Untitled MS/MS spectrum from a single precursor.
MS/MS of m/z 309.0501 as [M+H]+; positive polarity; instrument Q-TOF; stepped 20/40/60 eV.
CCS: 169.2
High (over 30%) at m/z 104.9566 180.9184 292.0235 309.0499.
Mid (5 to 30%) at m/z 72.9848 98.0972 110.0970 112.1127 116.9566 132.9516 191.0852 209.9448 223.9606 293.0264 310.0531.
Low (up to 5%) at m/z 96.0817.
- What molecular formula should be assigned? C11H17ClN2O2S2
- Any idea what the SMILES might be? CC1CCCN(S(=O)(=O)c2ccc(Cl)s2)C1CN
